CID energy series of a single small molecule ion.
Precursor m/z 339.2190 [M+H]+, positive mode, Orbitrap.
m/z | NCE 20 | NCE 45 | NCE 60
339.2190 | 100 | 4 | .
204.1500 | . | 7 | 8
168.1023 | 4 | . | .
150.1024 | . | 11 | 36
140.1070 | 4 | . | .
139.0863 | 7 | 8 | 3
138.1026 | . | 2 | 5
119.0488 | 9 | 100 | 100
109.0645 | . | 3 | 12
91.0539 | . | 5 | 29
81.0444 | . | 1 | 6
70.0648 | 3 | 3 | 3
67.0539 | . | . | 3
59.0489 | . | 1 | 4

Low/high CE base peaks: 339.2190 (C20H27N4O+) / 119.0488 (C8H7O+).
FRAGMENTS: 150.1024 C8H12N3+, 119.0488 C8H7O+, 91.0539 C7H7+
FORMULA: C20H26N4O
SMILES: Cc1ccccc1C(=O)NC1CCN(c2ccnc(C(C)C)n2)CC1
